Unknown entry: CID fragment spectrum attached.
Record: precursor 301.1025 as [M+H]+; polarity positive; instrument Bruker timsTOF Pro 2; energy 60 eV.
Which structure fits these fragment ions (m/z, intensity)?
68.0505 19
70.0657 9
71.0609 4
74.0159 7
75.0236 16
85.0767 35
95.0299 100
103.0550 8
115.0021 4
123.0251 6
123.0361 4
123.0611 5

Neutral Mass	300.0944
Fragments	95.0299 C6H4F+, 85.0767 C4H9N2+, 68.0505 C4H6N+
Formula	C13H17FN2O3S
Smiles	CC(C(=O)N1CCC(N)C1)S(=O)(=O)c1ccc(F)cc1
Name	1-(3-aminopyrrolidin-1-yl)-2-(4-fluorobenzenesulfonyl)propan-1-one
